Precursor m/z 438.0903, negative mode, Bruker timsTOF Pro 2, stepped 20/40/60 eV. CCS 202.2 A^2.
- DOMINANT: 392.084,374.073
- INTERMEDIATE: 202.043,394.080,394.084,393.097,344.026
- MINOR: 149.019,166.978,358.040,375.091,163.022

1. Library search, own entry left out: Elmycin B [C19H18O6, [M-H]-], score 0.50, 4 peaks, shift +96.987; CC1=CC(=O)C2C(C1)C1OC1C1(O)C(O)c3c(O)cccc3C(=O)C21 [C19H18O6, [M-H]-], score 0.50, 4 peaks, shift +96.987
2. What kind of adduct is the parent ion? [M+HCOO]-
3. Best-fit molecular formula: C18H20ClN3O3S
4. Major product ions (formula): 392.084 C18H19ClN3O3S-; 374.073 C18H17ClN3O2S-; 358.040 C17H13ClN3O2S-; 344.026 C16H11ClN3O2S-
5. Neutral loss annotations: CH2O2 (formic acid from the adduct) to 392.084
6. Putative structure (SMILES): COc1cc(CNc2cc(-c3cccs3)nn2CCO)cc(Cl)c1OC
